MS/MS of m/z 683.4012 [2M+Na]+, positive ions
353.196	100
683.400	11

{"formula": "C18H26N4O2", "precursor_ion": "C36H52N8NaO4+", "fragments": "353.196 C18H26N4NaO2+", "instrument": "Bruker timsTOF Pro 2", "collision_energy": "20 eV", "ccs": "262.4"}
